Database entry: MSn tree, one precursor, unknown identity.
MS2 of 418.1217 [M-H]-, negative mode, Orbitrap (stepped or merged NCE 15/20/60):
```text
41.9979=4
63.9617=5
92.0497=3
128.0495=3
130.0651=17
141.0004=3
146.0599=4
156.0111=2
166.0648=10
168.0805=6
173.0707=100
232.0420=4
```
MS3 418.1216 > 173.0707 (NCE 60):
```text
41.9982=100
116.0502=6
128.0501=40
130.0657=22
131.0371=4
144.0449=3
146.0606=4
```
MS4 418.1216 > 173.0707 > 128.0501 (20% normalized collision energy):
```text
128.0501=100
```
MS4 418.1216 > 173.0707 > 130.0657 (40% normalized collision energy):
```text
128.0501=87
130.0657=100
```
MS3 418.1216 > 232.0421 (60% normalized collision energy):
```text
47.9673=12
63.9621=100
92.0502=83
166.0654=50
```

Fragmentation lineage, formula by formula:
C23H20N3O3S- -(C13H11NO2S)-> C10H9N2O- -(CH3NO)-> C9H6N-
C23H20N3O3S- -(C13H11NO2S)-> C10H9N2O- -(CHNO)-> C9H8N-
C23H20N3O3S- -(C11H10N2O)-> C12H10NO2S-
- What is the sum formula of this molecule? C23H21N3O3S
- What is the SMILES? C(CNC(=O)Cc1c[nH]c2ccccc12)(c1cccnc1)S(=O)(=O)c1ccccc1
